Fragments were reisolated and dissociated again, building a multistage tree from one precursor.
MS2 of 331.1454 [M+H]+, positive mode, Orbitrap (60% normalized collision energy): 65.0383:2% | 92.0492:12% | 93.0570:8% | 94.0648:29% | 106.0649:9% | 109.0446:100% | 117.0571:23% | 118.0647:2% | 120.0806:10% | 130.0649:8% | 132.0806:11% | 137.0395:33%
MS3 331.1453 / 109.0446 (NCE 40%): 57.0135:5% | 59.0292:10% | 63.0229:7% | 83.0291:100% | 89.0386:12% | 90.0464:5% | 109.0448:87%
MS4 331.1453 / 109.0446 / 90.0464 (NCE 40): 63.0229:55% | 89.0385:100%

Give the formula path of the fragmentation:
C18H20FN2O3+, minus C11H14N2O3 gives C7H6F+, minus F gives C7H6+
{"formula": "C18H19FN2O3", "smiles": "O=C(NCC(CO)Cc1cccnc1)C1Cc2cc(F)ccc2O1"}
